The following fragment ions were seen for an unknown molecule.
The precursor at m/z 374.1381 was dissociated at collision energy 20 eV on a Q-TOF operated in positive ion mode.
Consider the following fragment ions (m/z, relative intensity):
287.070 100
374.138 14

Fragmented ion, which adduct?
[M+H]+
Molecular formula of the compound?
C18H20ClN5O2
Substructures:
tertiary amine; benzene ring; morpholine; pyrimidine; aryl chloride
Write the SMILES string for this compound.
Cc1noc2ncnc(NCC(c3cccc(Cl)c3)N3CCOCC3)c12
Substance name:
N-[2-(3-chlorophenyl)-2-(morpholin-4-yl)ethyl]-3-methyl-[1,2]oxazolo[5,4-d]pyrimidin-4-amine
